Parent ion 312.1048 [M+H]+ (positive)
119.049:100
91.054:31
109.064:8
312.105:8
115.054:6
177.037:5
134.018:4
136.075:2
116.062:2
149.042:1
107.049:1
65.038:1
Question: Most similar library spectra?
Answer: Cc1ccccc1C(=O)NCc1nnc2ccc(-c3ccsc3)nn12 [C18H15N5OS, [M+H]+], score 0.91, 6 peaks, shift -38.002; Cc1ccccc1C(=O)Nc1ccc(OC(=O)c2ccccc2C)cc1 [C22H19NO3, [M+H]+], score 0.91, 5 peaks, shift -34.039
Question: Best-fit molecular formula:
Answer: C18H17NO2S
Question: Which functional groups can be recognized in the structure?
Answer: amide; benzene ring; furan; thiophene
Question: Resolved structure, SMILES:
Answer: c1cocc1-c1ccc(CCNC(=O)c2ccccc2C)s1
Question: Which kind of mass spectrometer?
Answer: Orbitrap ID-X
Question: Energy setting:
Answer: stepped or merged NCE 15/20/60
